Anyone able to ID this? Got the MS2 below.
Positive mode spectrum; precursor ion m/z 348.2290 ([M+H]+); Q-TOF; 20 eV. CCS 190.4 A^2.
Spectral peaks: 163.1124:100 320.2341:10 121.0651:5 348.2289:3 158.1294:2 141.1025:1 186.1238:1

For [M+H]+ the neutral molecule weighs 348.2290 - 1.0073 = 347.2217.
Exam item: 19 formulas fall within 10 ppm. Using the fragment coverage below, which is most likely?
C12H29N9OS +0.4 ppm, 100%
C19H29N3O3 +2.4 ppm, 100%
C13H30N7O2P +5.4 ppm, 100%
C12H26FN9O2 +6.8 ppm, 100%
C14H27F2N7O -8.0 ppm, 100%
Candidate C19H29N3O3 preferred (+2.4 ppm, RDBE 7); candidates such as C12H29N9OS achieve the same coverage only with more heteroatom kinds.
Which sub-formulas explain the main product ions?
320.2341 C18H30N3O2+, loss of carbon monoxide (CO)
163.1124 C11H15O+, loss of C8H15N3O2
121.0651 C8H9O+, loss of C11H21N3O2
Which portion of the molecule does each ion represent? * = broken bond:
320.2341 *NCCN(CC(=O)NC(c1ccc(OC)cc1)C(C)C)C(*)CC
163.1124 *C(c1ccc(OC)cc1)C(C)C
121.0651 *C(*)c1ccc(OC)cc1
Taken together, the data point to 2-(2-ethyl-3-oxopiperazin-1-yl)-N-[1-(4-methoxyphenyl)-2-methylpropyl]acetamide (C19H29N3O3; CCC1C(=O)NCCN1CC(=O)NC(c1ccc(OC)cc1)C(C)C).
